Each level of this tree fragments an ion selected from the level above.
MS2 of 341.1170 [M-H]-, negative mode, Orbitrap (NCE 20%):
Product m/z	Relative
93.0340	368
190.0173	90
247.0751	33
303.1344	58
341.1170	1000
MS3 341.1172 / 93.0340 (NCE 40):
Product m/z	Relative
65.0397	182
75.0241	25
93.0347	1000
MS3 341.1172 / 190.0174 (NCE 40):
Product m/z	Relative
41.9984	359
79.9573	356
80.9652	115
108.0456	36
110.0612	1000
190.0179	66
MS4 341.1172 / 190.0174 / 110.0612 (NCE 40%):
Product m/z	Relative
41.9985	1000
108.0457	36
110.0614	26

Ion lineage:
C15H21N2O5S-, minus C9H16N2O4S gives C6H5O-
C15H21N2O5S-, minus C9H13NO gives C6H8NO4S-, minus O3S gives C6H8NO-
formula	C15H22N2O5S
smiles	CN(CCOc1ccccc1)S(=O)(=O)N1CCC(C(=O)O)CC1
